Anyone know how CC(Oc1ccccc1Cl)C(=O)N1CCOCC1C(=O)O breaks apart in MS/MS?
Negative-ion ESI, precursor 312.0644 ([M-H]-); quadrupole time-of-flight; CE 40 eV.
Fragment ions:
1) [126.996]=1.000
2) [181.009]=0.074
3) [199.017]=0.063
Collision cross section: 252.1
